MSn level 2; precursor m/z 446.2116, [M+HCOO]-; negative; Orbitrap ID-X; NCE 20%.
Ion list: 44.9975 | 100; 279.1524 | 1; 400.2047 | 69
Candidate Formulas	C12H29F2N9O2S (+0.2 ppm), C14H27N9O5 (-0.3 ppm), C22H31N3O2S (-0.8 ppm), C17H32ClN7S (+1.4 ppm), C14H33ClFN7OS (-1.5 ppm); 38 CHNOPSFCl formulas within 5 ppm
Formula	C22H31N3O2S
Neutral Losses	CH2O2 (formic acid from the adduct) to 400.2047
Class	N-acylpiperidines
Smiles	Cc1cc(C)c(C(=O)N2CCC(CC(=O)NC(c3cccs3)C(C)C)CC2)[nH]1
Name	2-[1-(3,5-DIMETHYL-1H-PYRROLE-2-CARBONYL)PIPERIDIN-4-YL]-N-[2-METHYL-1-(THIOPHEN-2-YL)PROPYL]ACETAMIDE
